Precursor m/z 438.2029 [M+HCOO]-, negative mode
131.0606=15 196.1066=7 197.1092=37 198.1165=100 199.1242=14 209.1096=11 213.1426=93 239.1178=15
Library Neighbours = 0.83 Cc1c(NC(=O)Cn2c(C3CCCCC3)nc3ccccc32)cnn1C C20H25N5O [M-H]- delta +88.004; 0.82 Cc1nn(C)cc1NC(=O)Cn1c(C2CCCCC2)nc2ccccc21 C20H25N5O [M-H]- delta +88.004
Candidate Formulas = C20H31ClF3NO (+0.2 ppm), C17H28N7O2P (+1.2 ppm), C23H27N3O3 (-1.4 ppm), C16H32F4NO3P (-2.3 ppm); 62 CHNOPSFCl formulas within 10 ppm
Formula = C23H27N3O3
Fragments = 198.1165 C13H14N2-, 197.1092 C13H13N2-, 131.0606 C8H7N2-
Smiles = O=C(Cn1c(C2CCCCC2)nc2ccccc21)N1CCOCC1c1ccco1
Instrument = Bruker timsTOF Pro 2
Collision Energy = 60 eV
Ccs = 206.3
